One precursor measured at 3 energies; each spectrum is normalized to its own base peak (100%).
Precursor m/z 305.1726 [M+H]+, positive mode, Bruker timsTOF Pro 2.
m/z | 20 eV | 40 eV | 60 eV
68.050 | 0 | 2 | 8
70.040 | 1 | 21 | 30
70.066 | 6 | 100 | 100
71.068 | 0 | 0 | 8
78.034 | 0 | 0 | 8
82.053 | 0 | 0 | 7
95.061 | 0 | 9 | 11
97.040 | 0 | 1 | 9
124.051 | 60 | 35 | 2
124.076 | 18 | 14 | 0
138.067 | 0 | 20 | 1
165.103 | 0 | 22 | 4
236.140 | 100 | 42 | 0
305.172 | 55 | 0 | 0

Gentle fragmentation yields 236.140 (C12H18N3O2+) as the main ion, while stronger fragmentation makes 70.066 (C4H8N+) the main ion.
Assigned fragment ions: 236.140 C12H18N3O2+, 165.103 C9H13N2O+, 138.067 C6H8N3O+, 124.076 C7H10NO+, 124.051 C5H6N3O+, 95.061 C5H7N2+, 70.066 C4H8N+, 70.040 C2H4N3+
Molecular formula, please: C14H20N6O2
In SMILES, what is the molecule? CC(C)c1nc(C2CCCN2C(=O)CCn2cncn2)no1
What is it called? 1-{2-[5-(propan-2-yl)-1,2,4-oxadiazol-3-yl]pyrrolidin-1-yl}-3-(1H-1,2,4-triazol-1-yl)propan-1-one
